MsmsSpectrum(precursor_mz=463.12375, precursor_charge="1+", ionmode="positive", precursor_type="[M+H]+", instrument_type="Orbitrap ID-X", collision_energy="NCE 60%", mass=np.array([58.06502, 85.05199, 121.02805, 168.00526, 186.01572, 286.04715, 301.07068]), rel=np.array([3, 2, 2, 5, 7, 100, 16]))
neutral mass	462.1162
precursor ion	C22H23O11+
fragments	301.07068 C16H13O6+, 286.04715 C15H10O6+
neutral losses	C6H10O5 (an anhydrohexose) to 301.07068
formula	C22H22O11
rdbe	12
class	Flavonoids / Flavonoid glycosides
np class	Shikimates and Phenylpropanoids > Flavonoids
groups	phenol, alcohol, methoxy, glycoside, benzene ring
smiles	COc1c(OC2OC(CO)C(O)C(O)C2O)cc2oc(-c3ccc(O)cc3)cc(=O)c2c1O
name	Homoplantaginin
reported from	Salvia rosmarinus, Scutellaria albida, Salvia officinalis and 9 more
